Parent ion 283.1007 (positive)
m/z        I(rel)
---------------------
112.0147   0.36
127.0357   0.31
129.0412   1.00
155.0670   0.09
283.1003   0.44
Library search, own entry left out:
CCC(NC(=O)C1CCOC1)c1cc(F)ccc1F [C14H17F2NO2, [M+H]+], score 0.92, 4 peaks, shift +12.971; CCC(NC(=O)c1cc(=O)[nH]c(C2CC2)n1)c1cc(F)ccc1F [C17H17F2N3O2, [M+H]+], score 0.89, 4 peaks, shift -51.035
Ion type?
[M+H]+
Formula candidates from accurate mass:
C7H15F5N4S (-1.2 ppm), C12H12F2N4O2 (+2.1 ppm), C7H15FN6O3S (+8.5 ppm); 30 CHNOPSFCl formulas within 10 ppm
Molecular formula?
C12H12F2N4O2
Connectivity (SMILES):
CC(Cc1c(F)cccc1F)NC(=O)c1nc(=O)[nH][nH]1
Instrument:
Bruker timsTOF Pro 2
CE:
20 eV
CCS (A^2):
158.8
